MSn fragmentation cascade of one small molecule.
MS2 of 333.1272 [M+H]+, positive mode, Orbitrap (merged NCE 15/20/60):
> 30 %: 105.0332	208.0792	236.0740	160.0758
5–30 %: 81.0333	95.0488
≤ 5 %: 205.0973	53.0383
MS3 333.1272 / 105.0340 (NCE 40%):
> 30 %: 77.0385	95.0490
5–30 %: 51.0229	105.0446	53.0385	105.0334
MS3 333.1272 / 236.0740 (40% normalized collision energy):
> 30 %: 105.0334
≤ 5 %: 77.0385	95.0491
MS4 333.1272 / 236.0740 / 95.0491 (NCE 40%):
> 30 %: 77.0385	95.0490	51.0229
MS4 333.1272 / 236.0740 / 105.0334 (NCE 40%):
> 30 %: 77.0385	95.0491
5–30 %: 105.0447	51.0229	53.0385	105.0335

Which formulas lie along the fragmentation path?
C17H21N2O3S+, minus C10H16N2O2S gives C7H5O+
C17H21N2O3S+, minus C5H7NO gives C12H14NO2S+, minus C5H9NOS gives C7H5O+
Composition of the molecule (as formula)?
C17H20N2O3S
Output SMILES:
C(=O)(NC(CCSC)C(=O)NCc1ccco1)c1ccccc1
Substance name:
N-[1-{[(2-furylmethyl)amino]carbonyl}-3-(methylsulfanyl)propyl]benzamide
